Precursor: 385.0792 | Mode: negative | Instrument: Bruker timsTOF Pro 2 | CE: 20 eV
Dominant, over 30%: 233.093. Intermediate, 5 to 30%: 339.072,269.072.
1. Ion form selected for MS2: [M+HCOO]-
2. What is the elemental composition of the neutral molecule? C13H16ClF3N2O3
3. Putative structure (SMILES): Cc1noc(Cl)c1CCC(=O)N1CCCC(O)(C(F)(F)F)C1
